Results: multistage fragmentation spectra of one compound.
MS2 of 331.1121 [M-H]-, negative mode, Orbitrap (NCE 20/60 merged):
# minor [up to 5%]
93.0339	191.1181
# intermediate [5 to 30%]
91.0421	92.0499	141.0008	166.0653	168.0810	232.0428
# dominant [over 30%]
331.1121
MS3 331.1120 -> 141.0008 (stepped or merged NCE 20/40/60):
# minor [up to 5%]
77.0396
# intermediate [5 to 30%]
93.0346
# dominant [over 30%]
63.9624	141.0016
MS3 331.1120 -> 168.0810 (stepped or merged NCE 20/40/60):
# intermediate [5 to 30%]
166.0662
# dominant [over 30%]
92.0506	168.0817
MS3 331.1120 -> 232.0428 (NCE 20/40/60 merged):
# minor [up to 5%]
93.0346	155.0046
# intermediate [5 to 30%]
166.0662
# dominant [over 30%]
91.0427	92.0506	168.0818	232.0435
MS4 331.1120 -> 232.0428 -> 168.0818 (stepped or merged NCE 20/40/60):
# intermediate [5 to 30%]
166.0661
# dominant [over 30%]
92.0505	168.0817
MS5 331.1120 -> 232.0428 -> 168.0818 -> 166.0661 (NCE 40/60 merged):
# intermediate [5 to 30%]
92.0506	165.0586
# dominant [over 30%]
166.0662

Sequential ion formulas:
C17H19N2O3S- -(C11H14N2O)-> C6H5O2S-
C17H19N2O3S- -(C5H9NO)-> C12H10NO2S-
Neutral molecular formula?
C17H20N2O3S
What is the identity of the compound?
N-(sec-butyl)-2-[(phenylsulfonyl)amino]benzamide
Translate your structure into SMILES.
CCC(C)NC(=O)c1ccccc1NS(=O)(=O)c1ccccc1
